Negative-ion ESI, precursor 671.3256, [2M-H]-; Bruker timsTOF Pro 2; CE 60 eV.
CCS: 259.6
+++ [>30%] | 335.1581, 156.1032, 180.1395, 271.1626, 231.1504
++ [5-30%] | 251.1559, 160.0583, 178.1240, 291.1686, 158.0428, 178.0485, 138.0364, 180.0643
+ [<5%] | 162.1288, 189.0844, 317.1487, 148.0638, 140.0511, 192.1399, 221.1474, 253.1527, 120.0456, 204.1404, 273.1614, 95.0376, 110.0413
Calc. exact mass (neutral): 336.1661
Assigned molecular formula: C15H23F3N2O3
Any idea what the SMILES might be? O=C(O)CN(C(=O)C1CCN(CC(F)(F)F)C1)C1CCCCC1
